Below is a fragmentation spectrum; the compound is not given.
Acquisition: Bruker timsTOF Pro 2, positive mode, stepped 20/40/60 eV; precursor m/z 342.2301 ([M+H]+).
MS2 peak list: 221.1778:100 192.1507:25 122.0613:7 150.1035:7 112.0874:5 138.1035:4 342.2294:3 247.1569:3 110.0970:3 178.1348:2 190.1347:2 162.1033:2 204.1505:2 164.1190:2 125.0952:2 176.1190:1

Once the [M+H]+ adduct is accounted for, M = 342.2301 - 1.0073 = 341.2228 Da.
Taking C19H27N5O from the 16 candidates at 10 ppm (+3.7 ppm error, RDBE 9).
Proposed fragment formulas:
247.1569 C13H19N4O+, loss of C6H9N
221.1778 C12H21N4+, loss of C7H7NO
192.1507 C11H18N3+, loss of C8H10N2O
150.1035 C8H12N3+, loss of C11H16N2O
138.1035 C7H12N3+, loss of C12H16N2O
122.0613 C7H8NO+, loss of C12H20N4
112.0874 C5H10N3+, loss of C14H18N2O
Here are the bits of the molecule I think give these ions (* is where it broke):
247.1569 *C(=O)N1CC(c2nc(C(C)C)n[nH]2)C(C2CC2)C1
221.1778 *N1CC(c2nc(C(C)C)n[nH]2)C(C2CC2)C1
138.1035 *CC(*)c1nc(C(C)C)n[nH]1
122.0613 *C(=O)c1[nH]c(C)cc1C
Hence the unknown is Cc1cc(C)c(C(=O)N2CC(c3nc(C(C)C)n[nH]3)C(C3CC3)C2)[nH]1, corresponding to C19H27N5O.
